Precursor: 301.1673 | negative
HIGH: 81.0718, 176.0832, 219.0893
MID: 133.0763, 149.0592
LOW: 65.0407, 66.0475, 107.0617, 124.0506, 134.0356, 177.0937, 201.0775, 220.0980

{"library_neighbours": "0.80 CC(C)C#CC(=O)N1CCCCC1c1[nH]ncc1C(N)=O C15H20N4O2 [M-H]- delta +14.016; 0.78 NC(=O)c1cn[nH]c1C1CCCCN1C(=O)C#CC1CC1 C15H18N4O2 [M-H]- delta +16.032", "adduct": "[M-H]-", "formula": "C16H22N4O2", "fragments": "219.0893 C10H11N4O2-, 176.0832 C9H10N3O-, 134.0356 C6H4N3O-, 133.0763 C8H9N2-, 81.0718 C6H9-", "rdbe": "8", "smiles": "CC(C)(C)C#CC(=O)N1CCCCC1c1[nH]ncc1C(N)=O", "instrument": "Bruker timsTOF Pro 2", "collision_energy": "40 eV", "ccs": "177.1"}
